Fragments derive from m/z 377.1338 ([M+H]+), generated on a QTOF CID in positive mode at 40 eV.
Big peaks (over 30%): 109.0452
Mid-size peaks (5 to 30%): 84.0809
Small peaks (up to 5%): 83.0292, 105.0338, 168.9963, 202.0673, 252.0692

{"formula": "C19H21FN2O3S", "precursor_ion": "C19H22FN2O3S+", "fragments": "109.0452 C7H6F+, 84.0809 C5H10N+", "groups": "amide, sulfonamide, benzene ring, piperidine, aryl fluoride", "smiles": "O=C(NCc1ccc(F)cc1)c1cccc(S(=O)(=O)N2CCCCC2)c1"}
